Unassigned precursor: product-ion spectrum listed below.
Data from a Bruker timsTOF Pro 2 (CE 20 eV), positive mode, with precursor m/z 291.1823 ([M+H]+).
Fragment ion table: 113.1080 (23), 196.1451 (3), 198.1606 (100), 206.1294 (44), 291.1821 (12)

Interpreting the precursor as [M+H]+ gives M = 291.1823 - 1.0073, i.e. 290.1750 Da.
Formula: C15H22N4O2, +2.6 ppm, RDBE 7 (one of 12 candidates at 10 ppm).
Fragment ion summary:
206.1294 C11H16N3O+, loss of C4H7NO
198.1606 C10H20N3O+, loss of C5H3NO
113.1080 C6H13N2+, loss of C9H10N2O2
Rough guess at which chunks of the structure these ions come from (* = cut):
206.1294 *C(C)N1CCN(C(=O)c2ccc[nH]2)CC1
198.1606 *N1CCN(C(C)C(=O)NC2CC2)CC1
113.1080 *C(C)N1CCN(*)CC1
So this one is N-cyclopropyl-2-[4-(1H-pyrrole-2-carbonyl)piperazin-1-yl]propanamide, C15H22N4O2, with SMILES CC(C(=O)NC1CC1)N1CCN(C(=O)c2ccc[nH]2)CC1.
This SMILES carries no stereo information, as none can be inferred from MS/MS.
